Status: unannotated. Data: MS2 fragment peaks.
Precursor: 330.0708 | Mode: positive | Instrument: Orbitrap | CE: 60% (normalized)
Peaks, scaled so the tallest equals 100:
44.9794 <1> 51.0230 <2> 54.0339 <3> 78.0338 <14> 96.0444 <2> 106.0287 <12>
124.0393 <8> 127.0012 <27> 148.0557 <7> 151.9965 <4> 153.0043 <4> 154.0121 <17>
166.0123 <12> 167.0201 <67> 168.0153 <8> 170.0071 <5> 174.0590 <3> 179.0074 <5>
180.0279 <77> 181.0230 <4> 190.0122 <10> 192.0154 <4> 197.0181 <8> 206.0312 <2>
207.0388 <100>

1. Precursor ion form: [M+H]+
2. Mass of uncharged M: 329.0634
3. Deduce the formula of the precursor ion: C16H13FN3O2S+
4. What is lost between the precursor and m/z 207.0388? C6H5NO2
5. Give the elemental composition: C16H12FN3O2S
6. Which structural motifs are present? ester, aniline nitrogen, benzene ring, pyridine, thiazole, aryl fluoride
7. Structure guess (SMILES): O=C(OC1CN(c2nc3ccc(F)cc3s2)C1)c1cccnc1
